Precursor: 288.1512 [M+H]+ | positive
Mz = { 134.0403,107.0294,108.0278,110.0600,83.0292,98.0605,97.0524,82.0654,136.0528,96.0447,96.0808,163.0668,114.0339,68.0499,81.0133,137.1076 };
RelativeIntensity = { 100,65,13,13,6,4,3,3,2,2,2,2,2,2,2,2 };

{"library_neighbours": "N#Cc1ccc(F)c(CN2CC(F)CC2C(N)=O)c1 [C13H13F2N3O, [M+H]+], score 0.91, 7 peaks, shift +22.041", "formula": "C16H18FN3O", "fragments": "134.0403 C8H5FN+; 110.0600 C6H8NO+; 107.0294 C7H4F+", "smiles": "CN1CC2C(CCCN2Cc2ccc(F)cc2C#N)C1=O", "instrument": "Bruker timsTOF Pro 2", "collision_energy": "60 eV", "ccs": "162.5"}
